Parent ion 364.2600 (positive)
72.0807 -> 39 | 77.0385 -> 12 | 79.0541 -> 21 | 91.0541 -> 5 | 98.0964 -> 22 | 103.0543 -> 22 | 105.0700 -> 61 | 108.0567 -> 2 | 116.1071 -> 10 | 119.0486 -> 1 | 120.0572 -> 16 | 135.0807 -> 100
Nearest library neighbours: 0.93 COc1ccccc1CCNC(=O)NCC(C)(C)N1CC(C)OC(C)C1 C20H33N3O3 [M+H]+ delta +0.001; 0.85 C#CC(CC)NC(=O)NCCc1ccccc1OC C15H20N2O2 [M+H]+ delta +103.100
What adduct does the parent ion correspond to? [M+H]+
Candidate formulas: C13H33N9OS (-0.4 ppm), C20H33N3O3 (+1.5 ppm), C18H32F3N3O (+8.2 ppm), C16H29N9O (+8.9 ppm); 17 CHNOPSFCl formulas within 10 ppm
What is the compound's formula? C20H33N3O3
For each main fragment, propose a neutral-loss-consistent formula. 135.0807 C9H11O+, 116.1071 C6H14NO+, 105.0700 C8H9+, 103.0543 C8H7+, 98.0964 C6H12N+, 79.0541 C6H7+, 77.0385 C6H5+, 72.0807 C4H10N+
Fragment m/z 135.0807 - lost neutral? C11H23N3O2
Substructures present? methoxy, tertiary amine, urea, benzene ring, morpholine
Please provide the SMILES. COc1ccc(CCNC(=O)NCC(C)(C)N2CC(C)OC(C)C2)cc1
Instrument: Bruker timsTOF Pro 2
CE: 60 eV
Collision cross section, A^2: 185.8
